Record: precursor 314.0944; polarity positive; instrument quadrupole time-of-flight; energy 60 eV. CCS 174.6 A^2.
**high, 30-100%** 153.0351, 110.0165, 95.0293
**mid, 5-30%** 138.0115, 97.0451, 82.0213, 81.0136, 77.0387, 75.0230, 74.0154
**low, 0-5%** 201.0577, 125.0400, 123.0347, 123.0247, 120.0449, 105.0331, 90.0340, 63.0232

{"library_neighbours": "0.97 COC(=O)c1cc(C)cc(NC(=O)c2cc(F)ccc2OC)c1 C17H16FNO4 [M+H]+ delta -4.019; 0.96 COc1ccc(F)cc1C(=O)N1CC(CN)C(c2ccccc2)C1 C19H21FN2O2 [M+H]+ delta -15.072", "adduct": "[M+H]+", "neutral_mass": "313.0863", "formula": "C16H12FN3O3", "fragments": "153.0351 C8H6FO2+, 95.0293 C6H4F+, 75.0230 C6H3+", "groups": "amide, methoxy, benzene ring, aryl fluoride", "smiles": "COc1ccc(F)cc1C(=O)Nc1cccc(-c2nnco2)c1"}
